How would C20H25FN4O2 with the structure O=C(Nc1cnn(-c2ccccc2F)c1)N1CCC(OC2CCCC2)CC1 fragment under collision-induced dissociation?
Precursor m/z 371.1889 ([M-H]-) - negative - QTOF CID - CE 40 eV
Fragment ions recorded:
(83.049,16) (C5H7O-)
(120.025,9)
(156.056,4) (C9H6N3-)
(159.033,6)
(175.031,100)
(371.189,5) (C20H24FN4O2-)
